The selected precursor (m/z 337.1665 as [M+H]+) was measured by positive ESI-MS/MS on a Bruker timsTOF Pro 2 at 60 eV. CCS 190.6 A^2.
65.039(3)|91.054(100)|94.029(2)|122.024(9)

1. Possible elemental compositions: C19H20N4O2 (+1.8 ppm), C12H25N4O5P (+8.8 ppm), C14H18F2N8 (-9.0 ppm), C17H30Cl2O2 (-9.1 ppm), C13H24F4O5 (+9.6 ppm); 44 CHNOPSFCl formulas within 10 ppm
2. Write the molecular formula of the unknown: C19H20N4O2
3. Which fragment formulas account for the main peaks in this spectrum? 122.024 C6H4NO2+; 91.054 C7H7+
4. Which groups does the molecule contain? amide; benzene ring; pyridine; imidazole
5. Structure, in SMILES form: C(CNC(=O)c1ccc(OCc2ccccc2)nc1)Cn1ccnc1
